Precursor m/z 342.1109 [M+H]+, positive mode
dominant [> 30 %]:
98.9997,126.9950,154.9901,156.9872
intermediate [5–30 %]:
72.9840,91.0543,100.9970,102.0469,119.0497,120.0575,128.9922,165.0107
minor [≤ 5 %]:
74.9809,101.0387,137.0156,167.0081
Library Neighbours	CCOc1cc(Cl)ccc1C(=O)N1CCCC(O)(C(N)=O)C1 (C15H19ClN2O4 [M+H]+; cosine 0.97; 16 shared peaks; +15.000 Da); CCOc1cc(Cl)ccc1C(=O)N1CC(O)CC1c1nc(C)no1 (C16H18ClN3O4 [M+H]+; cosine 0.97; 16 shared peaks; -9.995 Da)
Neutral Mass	341.1030
Candidate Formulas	C17H24ClNS2 (-0.7 ppm), C16H20ClNO5 (+1.8 ppm), C14H16F5NO3 (-4.1 ppm), C13H11F4N7 (+7.1 ppm); 74 CHNOPSFCl formulas within 10 ppm
Formula	C16H20ClNO5
Fragments	165.0107 C9H6ClO+; 154.9901 C7H4ClO2+; 126.9950 C6H4ClO+; 119.0497 C8H7O+; 102.0469 C8H6+; 101.0387 C8H5+; 98.9997 C5H4Cl+; 91.0543 C7H7+
Groups	carboxylic acid; amide; methoxy; benzene ring; pyrrolidine; aryl chloride
Smiles	CCOc1cc(Cl)ccc1C(=O)N1CCC(COC)(C(=O)O)C1
Instrument	Bruker timsTOF Pro 2
Collision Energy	60 eV
Ccs	177.1
